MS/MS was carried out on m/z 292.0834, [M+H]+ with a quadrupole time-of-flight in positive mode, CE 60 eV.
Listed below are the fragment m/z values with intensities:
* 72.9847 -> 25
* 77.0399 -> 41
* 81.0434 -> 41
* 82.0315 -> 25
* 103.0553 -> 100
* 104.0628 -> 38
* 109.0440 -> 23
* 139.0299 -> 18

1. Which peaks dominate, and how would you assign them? 104.0628 C8H8+, 103.0553 C8H7+, 77.0399 C6H5+
2. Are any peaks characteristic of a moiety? 77.0399 = phenyl
3. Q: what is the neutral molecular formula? C14H14ClN3O2
4. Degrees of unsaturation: 9
5. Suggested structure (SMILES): c1ccc(Cl)cc1C(C)NC(=O)c1ccc(OC)nn1
